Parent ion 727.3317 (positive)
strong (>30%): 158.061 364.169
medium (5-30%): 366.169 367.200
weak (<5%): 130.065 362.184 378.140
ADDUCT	[2M+H]+
FORMULA	C18H25N3O3S
FRAGMENTS	158.061 C10H8NO+
RDBE	8
SMILES	CCN(C1CCN(C(=O)c2cccc3c2ccn3C)CC1)S(C)(=O)=O
INSTRUMENT	Bruker timsTOF Pro 2
COLLISION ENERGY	stepped 20/40/60 eV
CCS	261.8
